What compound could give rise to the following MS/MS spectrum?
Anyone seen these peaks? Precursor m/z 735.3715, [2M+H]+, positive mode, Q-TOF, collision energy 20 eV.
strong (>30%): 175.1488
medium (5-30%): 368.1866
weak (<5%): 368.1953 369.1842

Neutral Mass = 367.1817
Precursor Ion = C38H59N2O8S2+
Fragments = 175.1488 C13H19+
Formula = C19H29NO4S
Rdbe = 6
Groups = ester; sulfone; tertiary amine; benzene ring
Smiles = Cc1cc(C(C)(C)C)cc(C)c1COC(=O)CN1CCS(=O)(=O)CC1
